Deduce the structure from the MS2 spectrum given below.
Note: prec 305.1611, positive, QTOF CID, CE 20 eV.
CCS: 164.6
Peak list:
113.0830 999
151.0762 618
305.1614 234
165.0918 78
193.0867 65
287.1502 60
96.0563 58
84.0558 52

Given [M+H]+, one obtains M = 305.1611 - 1.0073 = 304.1538 Da.
At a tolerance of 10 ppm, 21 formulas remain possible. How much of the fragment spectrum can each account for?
C15H20N4O3 +0.9 ppm, 100%
C12H21FN4O4 -2.8 ppm, 100%
C10H21ClN8O +3.7 ppm, 100%
C9H21N8O2P +4.3 ppm, 100%
Rather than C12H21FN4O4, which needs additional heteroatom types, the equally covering C15H20N4O3 is selected (+0.9 ppm, RDBE 8).
Fragment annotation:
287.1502 C15H19N4O2+, loss of water (H2O)
193.0867 C11H13O3+, loss of C4H8N4
165.0918 C10H13O2+, loss of C5H8N4O
151.0762 C9H11O2+, loss of C6H10N4O
113.0830 C4H9N4+, loss of C11H12O3
Fragment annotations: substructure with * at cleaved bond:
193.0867 *C(=O)CCc1cc(OC)ccc1OC
165.0918 *CCc1cc(OC)ccc1OC
151.0762 *Cc1cc(OC)ccc1OC
113.0830 *NCc1ncnn1C
The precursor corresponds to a C15H20N4O3 species with structure N(Cc1ncnn1C)C(=O)CCc1cc(OC)ccc1OC.
